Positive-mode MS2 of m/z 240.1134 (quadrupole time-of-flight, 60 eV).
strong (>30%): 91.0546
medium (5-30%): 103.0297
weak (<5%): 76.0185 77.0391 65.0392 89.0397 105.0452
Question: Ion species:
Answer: [M+H]+
Question: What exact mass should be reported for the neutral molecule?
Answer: 239.1059
Question: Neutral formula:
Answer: C14H13N3O
Question: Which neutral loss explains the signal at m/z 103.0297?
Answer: C8H11NO
Question: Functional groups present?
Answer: methoxy; nitrile; benzene ring; pyridine
Question: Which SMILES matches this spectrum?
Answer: COc1ccccc1CNc1ccc(C#N)cn1
Question: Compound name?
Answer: 6-{[(2-methoxyphenyl)methyl]amino}pyridine-3-carbonitrile
